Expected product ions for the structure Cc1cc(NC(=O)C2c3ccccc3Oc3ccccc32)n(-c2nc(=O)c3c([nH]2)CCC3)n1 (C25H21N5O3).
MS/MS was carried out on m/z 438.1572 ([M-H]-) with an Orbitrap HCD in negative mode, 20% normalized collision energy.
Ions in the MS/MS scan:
Large (> 30 %)	181.0650 [C13H9O-]	230.1037 [C11H12N5O-]	256.0830 [C12H10N5O2-]	315.1130	438.1560 [C25H20N5O3-]
